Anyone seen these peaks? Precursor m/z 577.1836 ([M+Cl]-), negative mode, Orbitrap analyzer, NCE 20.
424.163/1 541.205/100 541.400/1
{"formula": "C28H29F3N4O4", "fragments": "541.205 C28H28F3N4O4-", "class": "Pyridines and derivatives / Bipyridines and oligopyridines", "smiles": "Cc1ncc(NC(=O)c2cccc(C(F)(F)F)c2)cc1-c1cnc(OC2CCOCC2)c(N2CCOCC2)c1"}
